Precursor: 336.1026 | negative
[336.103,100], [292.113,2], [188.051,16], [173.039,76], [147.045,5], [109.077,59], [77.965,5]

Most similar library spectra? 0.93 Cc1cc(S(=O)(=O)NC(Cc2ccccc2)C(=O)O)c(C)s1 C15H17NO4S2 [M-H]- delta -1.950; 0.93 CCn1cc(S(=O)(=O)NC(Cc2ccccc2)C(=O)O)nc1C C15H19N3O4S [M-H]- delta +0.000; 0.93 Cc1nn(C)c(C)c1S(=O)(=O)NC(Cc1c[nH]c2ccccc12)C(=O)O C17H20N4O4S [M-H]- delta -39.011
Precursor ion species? [M-H]-
Monoisotopic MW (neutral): 337.1096
Which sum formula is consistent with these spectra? C15H19N3O4S
Note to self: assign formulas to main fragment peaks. 147.045 C9H7O2-; 109.077 C6H9N2-; 77.965 NO2S-
Best-matching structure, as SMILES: CC(C)n1cc(S(=O)(=O)NC(Cc2ccccc2)C(=O)O)cn1
Name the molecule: (2R)-3-phenyl-2-[1-(propan-2-yl)-1H-pyrazole-4-sulfonamido]propanoic acid
MS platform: Bruker timsTOF Pro 2
CE: stepped 20/40/60 eV
Collision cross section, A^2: 177.6
